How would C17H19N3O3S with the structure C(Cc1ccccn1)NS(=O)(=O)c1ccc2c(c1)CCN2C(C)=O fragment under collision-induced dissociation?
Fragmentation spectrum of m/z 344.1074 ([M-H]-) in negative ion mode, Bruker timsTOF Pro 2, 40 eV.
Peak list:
239.0496 ... 33 <C10H11N2O3S->; 225.0413 ... 5; 224.0390 ... 2 <C10H10NO3S->; 135.0567 ... 3; 92.0543 ... 14; 92.0506 ... 100 <C6H6N->
Collision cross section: 185.4
